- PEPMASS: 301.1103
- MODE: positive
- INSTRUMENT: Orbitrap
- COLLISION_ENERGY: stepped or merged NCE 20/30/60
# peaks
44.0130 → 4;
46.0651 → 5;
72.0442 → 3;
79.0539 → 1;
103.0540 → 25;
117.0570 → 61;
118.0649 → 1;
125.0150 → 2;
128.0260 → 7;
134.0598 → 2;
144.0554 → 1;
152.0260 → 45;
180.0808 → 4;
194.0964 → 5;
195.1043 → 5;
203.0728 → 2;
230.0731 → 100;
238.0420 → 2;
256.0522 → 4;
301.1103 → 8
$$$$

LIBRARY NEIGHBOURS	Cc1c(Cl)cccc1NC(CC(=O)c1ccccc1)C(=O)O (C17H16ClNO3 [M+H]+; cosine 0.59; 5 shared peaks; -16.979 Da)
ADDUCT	[M+H]+
NEUTRAL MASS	300.1029
CANDIDATE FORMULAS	C17H17ClN2O (+0.3 ppm), C15H13FN4O2 (+2.6 ppm), C14H18ClFN2O2 (-3.5 ppm), C11H21FO6S (-4.2 ppm); 19 CHNOPSFCl formulas within 5 ppm
FORMULA	C17H17ClN2O
FRAGMENTS	230.0731 C14H13ClN+, 195.1043 C14H13N+, 194.0964 C14H12N+, 152.0260 C8H7ClN+, 128.0260 C6H7ClN+, 117.0570 C8H7N+, 103.0540 C8H7+, 46.0651 C2H8N+
RDBE	10
CLASS	Organoheterocyclic compounds > Benzoxazines
SMILES	CCN=C1Nc2ccc(Cl)cc2C(C)(c2ccccc2)O1
NAME	6-chloro-N-ethyl-4-methyl-4-phenyl-3,1-benzoxazin-2-amine
